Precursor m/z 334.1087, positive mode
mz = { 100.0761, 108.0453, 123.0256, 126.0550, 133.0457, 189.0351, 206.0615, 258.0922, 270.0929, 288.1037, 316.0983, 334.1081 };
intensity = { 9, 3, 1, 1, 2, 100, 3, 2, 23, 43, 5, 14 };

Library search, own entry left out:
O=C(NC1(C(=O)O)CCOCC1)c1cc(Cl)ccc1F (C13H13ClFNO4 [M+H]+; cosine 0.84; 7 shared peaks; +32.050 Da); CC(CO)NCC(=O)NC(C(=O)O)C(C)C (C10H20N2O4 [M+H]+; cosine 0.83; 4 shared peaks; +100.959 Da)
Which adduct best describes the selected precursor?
[M+H]+
Monoisotopic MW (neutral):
333.1013
Formulas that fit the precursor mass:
C17H16FNO5 (+0.5 ppm), C14H21Cl2N3O2 (+1.0 ppm), C10H14ClF2N9 (-4.4 ppm), C10H13F2N7O4 (+5.1 ppm), C9H17F2N3O8 (+9.2 ppm); 73 CHNOPSFCl formulas within 10 ppm
MolecularFormula:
C17H16FNO5
What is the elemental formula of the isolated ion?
C17H17FNO5+
Note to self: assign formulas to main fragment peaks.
316.0983 C17H15FNO4+; 288.1037 C16H15FNO3+; 270.0929 C16H13FNO2+; 189.0351 C11H6FO2+; 100.0761 C5H10NO+
Putative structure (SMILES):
O=C(NC1(C(=O)O)CCOCC1)c1ccc(-c2ccc(F)cc2)o1
Instrument:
Bruker timsTOF Pro 2
Which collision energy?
20 eV
CCS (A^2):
175.6
